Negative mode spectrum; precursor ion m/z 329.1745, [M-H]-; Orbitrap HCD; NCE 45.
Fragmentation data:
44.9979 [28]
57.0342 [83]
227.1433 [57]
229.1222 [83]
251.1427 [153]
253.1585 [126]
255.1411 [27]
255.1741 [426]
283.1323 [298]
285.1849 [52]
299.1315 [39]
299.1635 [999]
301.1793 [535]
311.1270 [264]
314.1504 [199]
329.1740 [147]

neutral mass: 330.1831
precursor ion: C20H25O4-
fragments: 314.1504 C19H22O4-; 301.1793 C19H25O3-; 299.1635 C19H23O3-; 283.1323 C18H19O3-; 255.1741 C18H23O-
neutral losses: CH3 (a methyl radical) to 314.1504, CO (carbon monoxide) to 301.1793, CH2O (formaldehyde) to 299.1635
formula: C20H26O4
rdbe: 8
class: Prenol lipids / Terpene lactones
groups: lactone, alcohol, furan
smiles: CC1CCC23COC(=O)C2=CC(O)CC3C1(C)CCc1ccoc1
